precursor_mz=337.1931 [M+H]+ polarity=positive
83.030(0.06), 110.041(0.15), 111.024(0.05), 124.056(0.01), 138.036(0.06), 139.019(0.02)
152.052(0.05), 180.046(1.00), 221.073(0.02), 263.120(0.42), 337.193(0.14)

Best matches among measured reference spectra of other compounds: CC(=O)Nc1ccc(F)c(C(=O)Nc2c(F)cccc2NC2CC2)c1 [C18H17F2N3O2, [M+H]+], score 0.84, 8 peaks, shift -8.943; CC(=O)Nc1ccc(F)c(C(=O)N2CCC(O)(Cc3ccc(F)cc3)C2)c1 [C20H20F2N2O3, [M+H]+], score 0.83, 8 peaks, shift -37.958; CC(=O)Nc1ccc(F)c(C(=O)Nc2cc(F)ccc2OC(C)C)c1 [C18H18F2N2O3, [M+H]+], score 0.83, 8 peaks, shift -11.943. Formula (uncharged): C18H25FN2O3. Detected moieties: amide; benzene ring; piperidine; aryl fluoride. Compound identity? N-{4-fluoro-3-[4-(2-methylpropoxy)piperidine-1-carbonyl]phenyl}acetamide. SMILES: CC(=O)Nc1ccc(F)c(C(=O)N2CCC(OCC(C)C)CC2)c1. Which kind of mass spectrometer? Bruker timsTOF Pro 2. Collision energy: stepped 20/40/60 eV. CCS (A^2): 185.4.
